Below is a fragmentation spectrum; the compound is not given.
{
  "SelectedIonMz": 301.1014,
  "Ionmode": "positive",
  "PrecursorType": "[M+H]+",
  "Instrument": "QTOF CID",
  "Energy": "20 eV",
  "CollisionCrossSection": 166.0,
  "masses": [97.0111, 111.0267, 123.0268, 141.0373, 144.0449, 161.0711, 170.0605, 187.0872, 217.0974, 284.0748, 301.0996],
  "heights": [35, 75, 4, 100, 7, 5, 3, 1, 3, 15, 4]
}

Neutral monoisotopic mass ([M+H]+): 301.1014 - 1.0073 = 300.0941 Da
Accurate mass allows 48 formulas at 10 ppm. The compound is C16H16N2O2S (+2.9 ppm, 10 rings plus double bonds).
Taking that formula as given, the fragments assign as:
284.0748 C16H14NO2S+, loss of ammonia (H3N)
161.0711 C9H9N2O+, loss of C7H8OS
144.0449 C9H6NO+, loss of C7H11NOS
141.0373 C7H9OS+, loss of C9H8N2O
123.0268 C7H7S+, loss of C9H10N2O2
111.0267 C6H7S+, loss of C10H10N2O2
97.0111 C5H5S+, loss of C11H12N2O2
Substructures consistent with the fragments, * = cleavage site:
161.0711 *NC(=O)c1cccc2cc[nH]c12
144.0449 *C(=O)c1cccc2cc[nH]c12
141.0373 *C(CCO)c1cccs1
123.0268 *CCC(*)c1cccs1
The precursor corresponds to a C16H16N2O2S species with structure O=C(NC(CCO)c1cccs1)c1cccc2cc[nH]c12.
